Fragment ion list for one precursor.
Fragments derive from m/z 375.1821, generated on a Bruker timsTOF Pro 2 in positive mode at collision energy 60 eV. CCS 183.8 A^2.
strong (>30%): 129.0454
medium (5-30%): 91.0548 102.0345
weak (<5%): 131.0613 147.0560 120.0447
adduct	[M+H]+
precursor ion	C22H23N4O2+
diagnostic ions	91.0548 = benzyl/tropylium
formula	C22H22N4O2
groups	amide; benzene ring; piperidine
smiles	C1CC(C(=O)NCc2ccccc2)CCN1C(=O)c1cnc2ccccc2n1
